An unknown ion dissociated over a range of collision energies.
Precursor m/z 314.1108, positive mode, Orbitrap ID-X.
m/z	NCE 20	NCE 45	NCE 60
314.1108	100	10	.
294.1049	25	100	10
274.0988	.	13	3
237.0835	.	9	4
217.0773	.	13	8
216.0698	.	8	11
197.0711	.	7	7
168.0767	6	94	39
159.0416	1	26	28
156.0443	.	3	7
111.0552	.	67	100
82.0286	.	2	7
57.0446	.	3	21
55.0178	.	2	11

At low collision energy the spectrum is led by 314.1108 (C14H15F3N3O2+); at high energy, 111.0552 (C5H7N2O+) takes over.
1. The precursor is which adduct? [M+H]+
2. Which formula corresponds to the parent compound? C14H14F3N3O2
3. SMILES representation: Cn1c(NCc2cccc(C(F)(F)F)c2)cc(=O)n(C)c1=O
